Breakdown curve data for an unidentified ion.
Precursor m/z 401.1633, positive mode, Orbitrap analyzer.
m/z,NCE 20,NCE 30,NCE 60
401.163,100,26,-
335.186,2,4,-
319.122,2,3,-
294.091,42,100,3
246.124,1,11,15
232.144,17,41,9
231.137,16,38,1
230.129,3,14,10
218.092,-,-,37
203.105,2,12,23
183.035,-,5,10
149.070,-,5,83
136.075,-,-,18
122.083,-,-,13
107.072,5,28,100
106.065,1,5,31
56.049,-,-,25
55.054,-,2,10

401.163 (C20H25N4O3S+) rules the low-energy spectrum, and 107.072 (C7H9N+) rules the high-energy one.
{"adduct": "[M+H]+", "fragments": "294.091 C13H16N3O3S+, 232.144 C13H18N3O+, 230.129 C13H16N3O+, 203.105 C11H13N3O+, 107.072 C7H9N+, 106.065 C7H8N+", "formula": "C20H24N4O3S", "smiles": "c1cc(C)ccc1NS(=O)(=O)c1c(-c2nc(C3CCC3)no2)c(C)n(C)c1C"}
